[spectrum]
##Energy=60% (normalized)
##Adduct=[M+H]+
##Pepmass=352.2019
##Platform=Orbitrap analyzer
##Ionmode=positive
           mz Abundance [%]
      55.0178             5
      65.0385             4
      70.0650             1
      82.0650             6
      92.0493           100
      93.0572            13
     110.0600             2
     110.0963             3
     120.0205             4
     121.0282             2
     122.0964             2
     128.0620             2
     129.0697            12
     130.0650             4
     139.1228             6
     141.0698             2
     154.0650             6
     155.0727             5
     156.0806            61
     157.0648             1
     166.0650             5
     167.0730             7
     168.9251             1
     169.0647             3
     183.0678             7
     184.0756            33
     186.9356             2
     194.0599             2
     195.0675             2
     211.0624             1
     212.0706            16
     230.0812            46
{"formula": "C21H25N3O2", "smiles": "O=C(c1cccc(OCc2cccnc2)c1)N1CCC2CNCC2CC1"}
